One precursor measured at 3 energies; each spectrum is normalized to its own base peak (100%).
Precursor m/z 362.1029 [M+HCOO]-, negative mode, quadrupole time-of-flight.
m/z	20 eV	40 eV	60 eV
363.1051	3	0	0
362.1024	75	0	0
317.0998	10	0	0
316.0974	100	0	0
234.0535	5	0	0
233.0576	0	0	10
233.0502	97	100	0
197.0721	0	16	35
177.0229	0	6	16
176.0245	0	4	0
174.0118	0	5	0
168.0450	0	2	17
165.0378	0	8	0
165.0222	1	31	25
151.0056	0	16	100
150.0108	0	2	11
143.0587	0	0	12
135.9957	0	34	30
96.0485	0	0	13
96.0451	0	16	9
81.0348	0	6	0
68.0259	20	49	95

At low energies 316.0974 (C15H15ClN5O-) dominates the spectrum; 151.0056 (C7H4ClN2-) does so at high energies.
{"fragments": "316.0974 C15H15ClN5O-, 233.0502 C12H10ClN2O-, 197.0721 C12H9N2O-, 177.0229 C9H6ClN2-, 165.0222 C8H6ClN2-, 151.0056 C7H4ClN2-, 150.0108 C8H5ClN-, 135.9957 C7H3ClN-", "formula": "C15H16ClN5O", "smiles": "n1(CC2(O)CCCN(c3ccc(C#N)c(Cl)c3)C2)ccnn1"}
